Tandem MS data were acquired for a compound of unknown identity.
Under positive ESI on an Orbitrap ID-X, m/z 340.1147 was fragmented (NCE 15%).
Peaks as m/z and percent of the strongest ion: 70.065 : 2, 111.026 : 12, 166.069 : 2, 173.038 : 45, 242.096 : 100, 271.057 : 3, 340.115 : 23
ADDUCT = [M+H]+
FORMULA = C15H21N3O2S2
SMILES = Cc1nn(C)c(C)c1S(=O)(=O)N(CCc1cccs1)C1CC1
